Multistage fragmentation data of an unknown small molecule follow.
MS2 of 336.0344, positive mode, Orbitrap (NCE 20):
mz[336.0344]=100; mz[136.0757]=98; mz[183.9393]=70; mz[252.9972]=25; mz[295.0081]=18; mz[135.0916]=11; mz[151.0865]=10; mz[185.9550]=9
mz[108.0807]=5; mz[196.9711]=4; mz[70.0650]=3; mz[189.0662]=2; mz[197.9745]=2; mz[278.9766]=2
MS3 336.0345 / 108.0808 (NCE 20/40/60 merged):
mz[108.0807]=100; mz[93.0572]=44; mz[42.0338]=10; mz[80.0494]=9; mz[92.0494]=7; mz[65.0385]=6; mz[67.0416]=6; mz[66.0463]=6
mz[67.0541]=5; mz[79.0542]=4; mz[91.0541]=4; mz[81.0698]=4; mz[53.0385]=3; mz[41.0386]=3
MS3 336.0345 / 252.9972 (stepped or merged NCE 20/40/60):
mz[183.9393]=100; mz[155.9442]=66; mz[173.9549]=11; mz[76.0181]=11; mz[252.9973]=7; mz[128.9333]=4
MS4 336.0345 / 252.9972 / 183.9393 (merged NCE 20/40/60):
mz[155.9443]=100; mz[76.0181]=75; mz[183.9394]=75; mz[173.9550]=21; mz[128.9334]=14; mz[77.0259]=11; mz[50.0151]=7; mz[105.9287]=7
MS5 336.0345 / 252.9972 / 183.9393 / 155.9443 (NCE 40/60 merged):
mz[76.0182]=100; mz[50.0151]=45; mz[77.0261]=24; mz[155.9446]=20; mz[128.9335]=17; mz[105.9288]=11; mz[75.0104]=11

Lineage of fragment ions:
C14H15BrN3O2+, minus C7H5BrN2O2 gives C7H10N+
C14H15BrN3O2+, minus C4H5NO gives C10H10BrN2O+, minus C4H7N gives C6H3BrNO+, minus CO gives C5H3BrN+
Adduct	[M+H]+
Formula	C14H14BrN3O2
Smiles	Cc1cc(C2CCCN2C(=O)c2cncc(Br)c2)on1
